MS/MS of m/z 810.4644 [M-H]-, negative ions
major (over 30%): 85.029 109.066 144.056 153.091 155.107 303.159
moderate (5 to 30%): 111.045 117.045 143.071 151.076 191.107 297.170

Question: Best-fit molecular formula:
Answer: C43H65N5O10
Question: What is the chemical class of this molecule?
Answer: Organic oxygen compounds > Organooxygen compounds > Carbohydrates and carbohydrate conjugates
Question: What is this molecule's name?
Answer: Telithromycin
Question: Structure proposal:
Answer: C1(C)CC(N(C)C)C(O)C(OC2C(C)C(=O)C(C)C(=O)OC(CC)C3(C)OC(=O)N(CCCCn4cnc(-c5cccnc5)c4)C3C(C)C(=O)C(C)CC2(C)OC)O1
Question: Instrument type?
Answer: Orbitrap ID-X, MSn scans merged into one pseudo-MS2
Question: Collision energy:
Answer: NCE 20/30/40/60 merged
